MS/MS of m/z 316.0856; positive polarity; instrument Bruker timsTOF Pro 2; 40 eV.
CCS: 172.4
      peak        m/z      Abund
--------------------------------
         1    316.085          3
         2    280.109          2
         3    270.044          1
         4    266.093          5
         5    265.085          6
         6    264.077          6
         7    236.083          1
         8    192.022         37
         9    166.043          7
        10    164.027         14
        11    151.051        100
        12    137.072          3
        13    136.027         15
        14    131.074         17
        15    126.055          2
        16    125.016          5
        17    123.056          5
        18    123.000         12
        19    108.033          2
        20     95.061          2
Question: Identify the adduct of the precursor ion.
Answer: [M+H]+
Question: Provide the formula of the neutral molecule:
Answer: C16H14ClN3O2
Question: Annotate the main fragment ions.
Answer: 265.085 C15H11N3O2+; 264.077 C15H10N3O2+; 192.022 C10H7ClNO+; 166.043 C9H9ClN+; 164.027 C9H7ClN+; 151.051 C7H7N2O2+; 131.074 C9H9N+; 123.056 C6H7N2O+
Question: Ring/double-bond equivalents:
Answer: 11
Question: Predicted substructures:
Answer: amide, methoxy, benzene ring, pyridine, indole, aryl chloride
Question: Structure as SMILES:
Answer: COc1ccncc1NC(=O)c1c(Cl)c2ccccc2n1C
